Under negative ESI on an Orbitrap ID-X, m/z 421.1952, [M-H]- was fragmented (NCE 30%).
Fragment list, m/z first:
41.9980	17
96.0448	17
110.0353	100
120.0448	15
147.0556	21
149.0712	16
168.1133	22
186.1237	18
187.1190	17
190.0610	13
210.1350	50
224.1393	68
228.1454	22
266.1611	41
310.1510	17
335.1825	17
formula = C17H26N8O5
smiles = CN(CCC(N)CC(=O)NC1C=CC(n2ccc(N)nc2=O)OC1C(=O)O)C(=N)N
name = Blasticidin S
